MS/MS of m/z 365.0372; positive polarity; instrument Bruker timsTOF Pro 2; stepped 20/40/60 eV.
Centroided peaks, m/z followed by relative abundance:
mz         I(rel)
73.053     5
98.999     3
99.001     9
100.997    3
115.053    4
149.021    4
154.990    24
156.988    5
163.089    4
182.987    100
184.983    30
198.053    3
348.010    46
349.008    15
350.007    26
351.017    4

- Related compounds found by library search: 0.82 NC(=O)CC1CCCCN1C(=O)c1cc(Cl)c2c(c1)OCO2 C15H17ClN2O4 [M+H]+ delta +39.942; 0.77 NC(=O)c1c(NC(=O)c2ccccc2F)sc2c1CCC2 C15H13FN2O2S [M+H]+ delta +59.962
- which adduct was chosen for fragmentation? [M+H]+
- what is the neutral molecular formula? C16H13ClN2O4S
- What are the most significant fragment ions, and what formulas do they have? 349.008 C15H10ClN2O4S+; 348.010 C16H11ClNO4S+; 154.990 C7H4ClO2+
- Neutral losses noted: H3N (ammonia) to 348.010
- Inferred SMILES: NC(=O)c1c(NC(=O)c2cc(Cl)c3c(c2)OCO3)sc2c1CCC2
